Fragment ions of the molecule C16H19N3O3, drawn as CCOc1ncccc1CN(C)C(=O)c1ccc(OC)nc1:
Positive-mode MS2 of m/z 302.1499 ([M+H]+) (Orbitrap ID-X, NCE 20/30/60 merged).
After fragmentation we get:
53.0384 4; 80.0492 41 = C5H6N+; 92.0492 3 = C6H6N+; 95.0125 8; 96.0441 4 = C5H6NO+; 108.0441 95 = C6H6NO+; 110.0598 19 = C6H8NO+; 136.0392 42 = C7H6NO2+; 136.0755 100 = C8H10NO+; 167.0815 50 = C8H11N2O2+; 195.1128 7 = C10H15N2O2+; 274.1185 2 = C14H16N3O3+; 302.1498 22 = C16H20N3O3+
